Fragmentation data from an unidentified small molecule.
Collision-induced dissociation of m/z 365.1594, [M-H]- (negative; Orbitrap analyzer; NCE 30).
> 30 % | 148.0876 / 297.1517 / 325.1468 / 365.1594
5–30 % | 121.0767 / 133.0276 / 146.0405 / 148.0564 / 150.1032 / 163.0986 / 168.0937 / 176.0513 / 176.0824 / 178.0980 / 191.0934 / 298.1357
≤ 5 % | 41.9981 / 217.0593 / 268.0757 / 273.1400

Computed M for [M-H]-: 365.1594 + 1.0073 = 366.1667
For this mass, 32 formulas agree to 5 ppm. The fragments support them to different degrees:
C18H21F3N4O -0.2 ppm, 77%
C15H28ClFN4OS +2.8 ppm, 59%
C15H22F4N4O2 -3.3 ppm, 73%
C14H28FN4O2PS +3.3 ppm, 74%
Note: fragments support C18H21F3N4O best. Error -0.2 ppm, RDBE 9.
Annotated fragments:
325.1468 C18H18FN4O-, loss of F2H2
298.1357 C17H17FN3O-, loss of CH3F2N
297.1517 C17H18FN4-, loss of CH2F2O
178.0980 C9H12N3O-, loss of C9H8F3N
176.0824 C9H10N3O-, loss of C9H10F3N
168.0937 C8H11FN3-, loss of C10H9F2NO
150.1032 C8H12N3-, loss of C10H8F3NO
148.0876 C8H10N3-, loss of C10H10F3NO
148.0564 C9H7FN-, loss of C9H13F2N3O
Structural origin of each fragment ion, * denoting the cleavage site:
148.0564 *N1CCc2cc(F)ccc2C1
With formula C18H21F3N4O, the structure that explains the spectrum is Fc1ccc2c(c1)CCN(C(=O)Nc1cnn(CC(C)C)c1C(F)F)C2.
